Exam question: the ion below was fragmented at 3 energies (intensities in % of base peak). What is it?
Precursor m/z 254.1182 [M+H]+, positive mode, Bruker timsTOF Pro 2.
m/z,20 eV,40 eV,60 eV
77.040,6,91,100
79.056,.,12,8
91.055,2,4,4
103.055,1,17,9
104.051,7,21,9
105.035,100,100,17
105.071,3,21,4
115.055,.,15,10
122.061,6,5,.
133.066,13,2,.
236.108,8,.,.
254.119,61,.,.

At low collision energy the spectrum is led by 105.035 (C7H5O+); at high energy, 77.040 (C6H5+) takes over.
Formula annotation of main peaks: 133.066 C9H9O+, 115.055 C9H7+, 105.071 C8H9+, 105.035 C7H5O+, 104.051 C7H6N+, 103.055 C8H7+, 79.056 C6H7+, 77.040 C6H5+. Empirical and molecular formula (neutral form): C16H15NO2. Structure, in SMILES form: C(=O)(NC1(c2ccccc2)COC1)c1ccccc1. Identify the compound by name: N-(3-phenyloxetan-3-yl)benzamide.
